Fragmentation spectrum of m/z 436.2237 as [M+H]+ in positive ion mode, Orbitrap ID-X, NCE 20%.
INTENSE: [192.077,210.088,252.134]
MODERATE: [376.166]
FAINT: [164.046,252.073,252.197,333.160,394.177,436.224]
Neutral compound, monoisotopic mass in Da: 435.2158
Q: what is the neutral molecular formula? C25H29N3O4
DBE: 13
Deduced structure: CC(C)OCCCN1CC2=C(C1=O)C(c1ccc(OCc3ccccc3)cc1)NC(=O)N2
Which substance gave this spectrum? 4-(4-(benzyloxy)phenyl)-6-(3-isopropoxypropyl)-3,4,6,7-tetrahydro-1H-pyrrolo(3,4-d)pyrimidine-2,5-dione
